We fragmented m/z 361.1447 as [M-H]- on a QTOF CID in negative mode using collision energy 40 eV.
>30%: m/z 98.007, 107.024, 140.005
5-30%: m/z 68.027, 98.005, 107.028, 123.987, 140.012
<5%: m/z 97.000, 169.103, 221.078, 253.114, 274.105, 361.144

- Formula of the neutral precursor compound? C16H22N6O2S
- Predicted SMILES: CC(C(=O)Nc1sccc1C(N)=O)N1CCC(Cn2ccnn2)CC1
